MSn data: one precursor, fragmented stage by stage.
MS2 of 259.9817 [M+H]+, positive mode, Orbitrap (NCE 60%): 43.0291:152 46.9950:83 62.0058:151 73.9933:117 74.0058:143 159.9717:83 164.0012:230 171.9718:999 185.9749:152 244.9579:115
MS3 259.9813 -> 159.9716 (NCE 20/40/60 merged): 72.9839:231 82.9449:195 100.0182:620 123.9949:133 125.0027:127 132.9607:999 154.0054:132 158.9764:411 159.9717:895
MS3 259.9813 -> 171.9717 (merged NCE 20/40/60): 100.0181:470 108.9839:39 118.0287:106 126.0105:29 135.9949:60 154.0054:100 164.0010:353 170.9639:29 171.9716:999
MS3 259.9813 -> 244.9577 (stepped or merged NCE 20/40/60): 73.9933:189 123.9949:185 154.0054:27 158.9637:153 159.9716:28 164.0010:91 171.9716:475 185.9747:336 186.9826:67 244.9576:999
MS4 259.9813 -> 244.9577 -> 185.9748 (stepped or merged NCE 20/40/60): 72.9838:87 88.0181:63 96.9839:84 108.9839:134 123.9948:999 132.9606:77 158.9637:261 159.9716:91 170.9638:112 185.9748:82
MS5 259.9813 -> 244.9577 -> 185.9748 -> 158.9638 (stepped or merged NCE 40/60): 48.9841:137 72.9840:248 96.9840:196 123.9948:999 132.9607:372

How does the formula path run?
C9H8Cl2N3S+ -(CH3)-> C8H5Cl2N3S+ -(CHNS)-> C7H4Cl2N2+ -(CHN)-> C6H3Cl2N+
Formula: C9H7Cl2N3S
Smiles: CSc1n[nH]c(-c2ccc(Cl)cc2Cl)n1
